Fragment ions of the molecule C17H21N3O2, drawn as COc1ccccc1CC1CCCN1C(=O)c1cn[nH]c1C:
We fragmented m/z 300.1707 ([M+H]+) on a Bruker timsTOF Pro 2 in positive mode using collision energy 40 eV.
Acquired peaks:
91.0542 14 C7H7+
93.0699 3 C7H9+
109.0399 100 C5H5N2O+
121.0651 40 C8H9O+
147.0806 4 C10H11O+
175.1124 7 C12H15O+
192.1390 20 C12H18NO+
CCS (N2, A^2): 168.9
